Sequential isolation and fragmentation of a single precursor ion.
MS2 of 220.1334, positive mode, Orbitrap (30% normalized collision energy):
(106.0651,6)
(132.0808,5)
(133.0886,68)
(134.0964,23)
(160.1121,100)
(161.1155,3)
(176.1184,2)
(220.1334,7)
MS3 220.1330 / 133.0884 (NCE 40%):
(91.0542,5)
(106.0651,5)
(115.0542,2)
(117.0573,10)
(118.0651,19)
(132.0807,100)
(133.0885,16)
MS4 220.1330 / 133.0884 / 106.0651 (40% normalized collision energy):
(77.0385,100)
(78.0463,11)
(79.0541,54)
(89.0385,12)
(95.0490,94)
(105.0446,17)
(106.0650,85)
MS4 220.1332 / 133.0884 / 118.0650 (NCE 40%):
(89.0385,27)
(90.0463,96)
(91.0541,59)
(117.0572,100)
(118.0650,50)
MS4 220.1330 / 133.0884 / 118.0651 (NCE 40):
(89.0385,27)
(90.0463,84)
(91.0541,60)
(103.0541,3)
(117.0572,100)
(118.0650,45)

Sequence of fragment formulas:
C13H18NO2+, minus C4H7O2 gives C9H11N+, minus C2H3 gives C7H8N+
C13H18NO2+, minus C4H7O2 gives C9H11N+, minus CH3 gives C8H8N+
C13H18NO2+, minus C4H7O2 gives C9H11N+, minus CH3 gives C8H8N+
Q: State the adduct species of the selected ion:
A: [M+H]+
Q: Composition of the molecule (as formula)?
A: C13H17NO2
Q: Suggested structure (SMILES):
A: CC(CC(=O)O)N1CCCc2ccccc21
